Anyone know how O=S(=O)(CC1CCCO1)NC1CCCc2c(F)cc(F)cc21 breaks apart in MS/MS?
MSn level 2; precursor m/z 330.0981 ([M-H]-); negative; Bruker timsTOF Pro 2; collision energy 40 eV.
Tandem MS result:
MZ	Abundance	assignment
194.0398	48
180.0630	534	C10H8F2N-
179.0317	26
164.0422	24
164.0384	27	C5H10NO3S-
162.0725	75	C10H9FN-
160.0555	97	C10H7FN-
158.0403	27
151.0437	31	C5H11O3S-
149.0292	166	C5H9O3S-
127.0358	478	C7H5F2-
113.0213	219	C6H3F2-
79.9815	999	H2NO2S-
78.9731	111	HNO2S-
63.9632	441	O2S-
Ion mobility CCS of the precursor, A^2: 173.7
